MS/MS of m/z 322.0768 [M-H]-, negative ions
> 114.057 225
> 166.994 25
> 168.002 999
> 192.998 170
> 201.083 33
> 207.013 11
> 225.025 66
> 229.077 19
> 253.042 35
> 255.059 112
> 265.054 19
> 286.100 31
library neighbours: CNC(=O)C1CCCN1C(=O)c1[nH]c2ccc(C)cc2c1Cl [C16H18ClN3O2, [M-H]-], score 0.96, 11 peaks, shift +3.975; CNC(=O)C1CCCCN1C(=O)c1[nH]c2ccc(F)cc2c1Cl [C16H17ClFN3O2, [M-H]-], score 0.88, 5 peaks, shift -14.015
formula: C15H15ClFN3O2
smiles: CNC(=O)C1CCCN1C(=O)c1[nH]c2ccc(F)cc2c1Cl
name: (2S)-1-(3-chloro-5-fluoro-1H-indole-2-carbonyl)-N-methylpyrrolidine-2-carboxamide
instrument: Bruker timsTOF Pro 2
collision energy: 40 eV
ccs: 170.5
